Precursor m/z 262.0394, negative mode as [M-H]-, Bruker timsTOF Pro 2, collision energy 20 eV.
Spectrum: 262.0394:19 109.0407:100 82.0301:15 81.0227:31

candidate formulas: C7H7F2N5O4 (+0.3 ppm), C7H13ClF3N3S (-1.5 ppm), C12H10ClN3O2 (+2.0 ppm), C5H12F3N5S2 (-7.4 ppm), C13H5N5O2 (+8.9 ppm); 31 CHNOPSFCl formulas within 10 ppm
formula: C12H10ClN3O2
smiles: O=C(Cn1ncccc1=O)Nc1cccc(Cl)c1
name: N-(3-chlorophenyl)-2-(6-oxo-1,6-dihydropyridazin-1-yl)acetamide
